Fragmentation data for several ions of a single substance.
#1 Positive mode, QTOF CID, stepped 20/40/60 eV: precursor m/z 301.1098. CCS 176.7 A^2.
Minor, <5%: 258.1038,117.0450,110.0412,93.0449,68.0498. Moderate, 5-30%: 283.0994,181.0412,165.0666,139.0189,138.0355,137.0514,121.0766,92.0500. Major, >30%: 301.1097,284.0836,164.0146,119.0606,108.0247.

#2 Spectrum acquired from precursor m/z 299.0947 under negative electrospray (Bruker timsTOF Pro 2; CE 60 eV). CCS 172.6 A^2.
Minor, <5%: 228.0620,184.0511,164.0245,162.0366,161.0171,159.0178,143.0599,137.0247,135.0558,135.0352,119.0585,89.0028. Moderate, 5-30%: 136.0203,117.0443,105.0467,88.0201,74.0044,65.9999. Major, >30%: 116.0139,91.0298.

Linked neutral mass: 300.1025 from 301.1098 as [M+H]+; 300.1020 from 299.0947 as [M-H]-
{"formula": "C15H13FN4O2", "fragments": "from the [M-H]- precursor, 136.0203 C7H3FNO-; 135.0352 C7H4FN2-; 117.0443 C7H5N2-; 116.0139 C7H2NO-; 91.0298 C5H3N2-", "smiles": "NC(=O)c1ccc(NC(=O)c2ccnc(C3CC3)n2)cc1F"}
